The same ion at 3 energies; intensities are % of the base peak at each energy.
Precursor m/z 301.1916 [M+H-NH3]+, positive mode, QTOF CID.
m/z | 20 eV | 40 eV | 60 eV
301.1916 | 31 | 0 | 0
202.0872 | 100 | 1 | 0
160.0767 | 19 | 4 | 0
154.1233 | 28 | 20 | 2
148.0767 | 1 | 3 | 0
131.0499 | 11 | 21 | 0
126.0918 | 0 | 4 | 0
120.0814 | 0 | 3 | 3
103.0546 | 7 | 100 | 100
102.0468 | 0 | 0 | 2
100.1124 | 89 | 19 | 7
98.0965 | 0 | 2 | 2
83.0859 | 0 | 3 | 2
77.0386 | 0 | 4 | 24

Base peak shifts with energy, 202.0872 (C12H12NO2+) first, then 103.0546 (C8H7+) at the top of the ramp.
Fragments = 202.0872 C12H12NO2+; 160.0767 C10H10NO+; 154.1233 C9H16NO+; 131.0499 C9H7O+; 103.0546 C8H7+; 100.1124 C6H14N+; 77.0386 C6H5+
Formula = C18H27N3O2
Smiles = CC1CCCN(C(=O)CCNC(=O)C(C)(N)c2ccccc2)C1
